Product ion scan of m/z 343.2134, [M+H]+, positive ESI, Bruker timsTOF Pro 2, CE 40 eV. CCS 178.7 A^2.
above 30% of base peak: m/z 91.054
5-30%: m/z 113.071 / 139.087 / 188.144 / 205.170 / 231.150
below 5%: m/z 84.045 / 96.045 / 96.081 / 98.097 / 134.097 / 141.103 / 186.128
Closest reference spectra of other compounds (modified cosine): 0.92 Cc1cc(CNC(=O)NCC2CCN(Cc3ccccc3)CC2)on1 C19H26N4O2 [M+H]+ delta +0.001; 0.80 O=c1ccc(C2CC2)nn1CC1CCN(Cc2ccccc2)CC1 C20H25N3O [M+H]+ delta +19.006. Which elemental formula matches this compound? C19H26N4O2. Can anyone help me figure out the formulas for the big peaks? 231.150 C14H19N2O+; 205.170 C13H21N2+; 188.144 C13H18N+; 139.087 C7H11N2O+; 113.071 C5H9N2O+; 96.081 C6H10N+; 96.045 C5H6NO+; 91.054 C7H7+. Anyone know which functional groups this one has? tertiary amine, urea, benzene ring, piperidine. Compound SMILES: Cc1cc(CNC(=O)NCC2CCCN(Cc3ccccc3)C2)no1.
